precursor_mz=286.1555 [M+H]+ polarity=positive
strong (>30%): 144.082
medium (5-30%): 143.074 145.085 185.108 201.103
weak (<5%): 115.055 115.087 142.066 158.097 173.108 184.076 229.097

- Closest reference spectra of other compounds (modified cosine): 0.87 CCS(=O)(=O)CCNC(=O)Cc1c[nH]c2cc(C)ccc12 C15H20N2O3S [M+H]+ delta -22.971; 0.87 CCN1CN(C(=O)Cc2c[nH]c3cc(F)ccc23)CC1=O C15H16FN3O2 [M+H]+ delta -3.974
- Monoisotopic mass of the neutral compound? 285.1477
- Possible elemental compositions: C11H22F3N3S (-1.5 ppm), C16H19N3O2 (+1.7 ppm), C11H20ClN7 (+4.7 ppm); 20 CHNOPSFCl formulas within 10 ppm
- Which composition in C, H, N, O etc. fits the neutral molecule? C16H19N3O2
- For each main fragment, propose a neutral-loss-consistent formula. 229.097 C13H13N2O2+; 201.103 C12H13N2O+; 185.108 C12H13N2+; 184.076 C12H10NO+; 144.082 C10H10N+; 143.074 C10H9N+; 142.066 C10H8N+; 115.055 C9H7+
- Give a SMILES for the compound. C1N(CC)C(=O)CN1C(=O)Cc1c[nH]c2c(C)cccc12
- Instrument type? Bruker timsTOF Pro 2
- Which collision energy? 20/40/60 eV combined
- CCS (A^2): 172.4
